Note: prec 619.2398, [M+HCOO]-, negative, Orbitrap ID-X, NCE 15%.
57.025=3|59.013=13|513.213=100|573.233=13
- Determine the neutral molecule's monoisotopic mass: 574.2414
- What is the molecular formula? C30H38O11
- Precursor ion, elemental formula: C31H39O13-
- Class-specific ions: 59.013 = acetate or sugar cross-ring ion
- Rings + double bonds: 12
- What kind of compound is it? Lipids and lipid-like molecules / Prenol lipids
- Does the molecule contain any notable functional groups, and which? ester; ketone; alcohol; furan; steroid-type tetracycle
- SMILES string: CC(=O)OC1CC(O)C23COC(O)C1(C)C2CC(O)C1(C)C2C(=O)CC(c4ccoc4)C2(C)C(OC(C)=O)C(=O)C13
- Name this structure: Isochuanliansu
- Which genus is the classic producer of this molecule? Melia
